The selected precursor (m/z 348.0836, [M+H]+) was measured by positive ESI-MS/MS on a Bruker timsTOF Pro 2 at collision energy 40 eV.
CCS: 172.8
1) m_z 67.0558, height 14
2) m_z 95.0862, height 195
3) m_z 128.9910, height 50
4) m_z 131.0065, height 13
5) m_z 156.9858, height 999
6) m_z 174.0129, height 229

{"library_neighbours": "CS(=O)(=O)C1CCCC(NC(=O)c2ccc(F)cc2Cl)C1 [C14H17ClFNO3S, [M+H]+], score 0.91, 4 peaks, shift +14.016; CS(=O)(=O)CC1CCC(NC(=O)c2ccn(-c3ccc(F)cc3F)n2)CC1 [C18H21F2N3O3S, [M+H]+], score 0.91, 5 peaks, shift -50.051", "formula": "C15H19ClFNO3S", "fragments": "156.9858 C7H3ClFO+; 128.9910 C6H3ClF+; 95.0862 C7H11+", "smiles": "CS(=O)(=O)CC1CCC(NC(=O)c2ccc(F)cc2Cl)CC1", "name": "2-chloro-4-fluoro-N-[4-(methanesulfonylmethyl)cyclohexyl]benzamide"}
